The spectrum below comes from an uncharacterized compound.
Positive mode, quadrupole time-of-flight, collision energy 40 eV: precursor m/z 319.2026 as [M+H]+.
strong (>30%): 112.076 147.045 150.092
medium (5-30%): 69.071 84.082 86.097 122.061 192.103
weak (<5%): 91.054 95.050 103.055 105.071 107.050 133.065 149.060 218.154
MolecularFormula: C18H26N2O3
Proposed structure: CCOc1ccccc1C(CC(=O)N1CCCCC1)NC(C)=O
